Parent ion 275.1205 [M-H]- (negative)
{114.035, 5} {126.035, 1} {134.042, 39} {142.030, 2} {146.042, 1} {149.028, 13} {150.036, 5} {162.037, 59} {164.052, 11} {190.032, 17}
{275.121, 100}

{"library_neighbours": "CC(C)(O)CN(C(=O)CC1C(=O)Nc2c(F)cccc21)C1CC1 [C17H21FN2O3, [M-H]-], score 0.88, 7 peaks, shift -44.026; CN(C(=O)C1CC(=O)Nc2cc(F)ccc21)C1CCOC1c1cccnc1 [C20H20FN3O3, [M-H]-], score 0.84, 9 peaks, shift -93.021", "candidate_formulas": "C7H19ClF2N6O (+0.3 ppm), C16H21O2P (-0.5 ppm), C15H17FN2O2 (+1.3 ppm), C12H21ClF4 (+3.6 ppm), C10H20N4O3S (+7.8 ppm); 18 CHNOPSFCl formulas within 10 ppm", "formula": "C15H17FN2O2", "fragments": "190.032 C10H5FNO2-; 162.037 C9H5FNO-; 134.042 C8H5FN-", "name": "N-[(1S)-2,2-dimethylcyclopropyl]-2-(5-fluoro-2-oxo-2,3-dihydro-1H-indol-1-yl)acetamide", "smiles": "N1(CC(=O)NC2CC2(C)C)C(=O)Cc2cc(F)ccc21", "instrument": "Bruker timsTOF Pro 2", "collision_energy": "20/40/60 eV combined", "ccs": "163.6"}
